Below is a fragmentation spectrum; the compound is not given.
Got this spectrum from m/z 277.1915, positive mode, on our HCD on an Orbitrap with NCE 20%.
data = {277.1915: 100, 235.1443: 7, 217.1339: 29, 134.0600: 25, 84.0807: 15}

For [M+H]+ the neutral molecule weighs 277.1915 - 1.0073 = 276.1842.
Mass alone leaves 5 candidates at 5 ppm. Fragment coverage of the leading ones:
C9H24N8S -0.9 ppm, 20%
C16H24N2O2 +1.6 ppm, 100%
C11H25ClN6 +4.7 ppm, 58%
Most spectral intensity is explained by C16H24N2O2; it sits at +1.6 ppm with RDBE 6.
Given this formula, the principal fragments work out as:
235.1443 C13H19N2O2+, loss of propene (C3H6)
217.1339 C13H17N2O+, loss of C3H8O
134.0600 C8H8NO+, loss of C8H17NO
84.0807 C5H10N+, loss of C11H15NO2; tetrahydropyridinium (piperidine type)
Fragment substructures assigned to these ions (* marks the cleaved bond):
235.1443 *OC1CCN(C(=O)CCc2cccnc2)CC1
217.1339 *C1CCN(C(=O)CCc2cccnc2)CC1
134.0600 *C(=O)CCc1cccnc1
84.0807 *C1CCN(*)CC1
Output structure CC(C)OC1CCN(C(=O)CCc2cccnc2)CC1, formula C16H24N2O2.
